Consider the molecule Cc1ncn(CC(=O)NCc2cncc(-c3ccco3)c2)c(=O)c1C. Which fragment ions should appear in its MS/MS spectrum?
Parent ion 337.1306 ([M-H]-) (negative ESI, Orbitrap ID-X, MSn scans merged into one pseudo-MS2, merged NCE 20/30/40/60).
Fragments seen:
- high (above 30% of base peak): 123.056 [C6H7N2O-]
- mid (5-30%): 337.131 [C18H17N4O3-],137.072 [C7H9N2O-],82.017,41.014,44.998
- low (below 5%): 199.051 [C11H7N2O2-],41.998 [CNO-],81.046 [C4H5N2-],54.035 [C3H4N-]
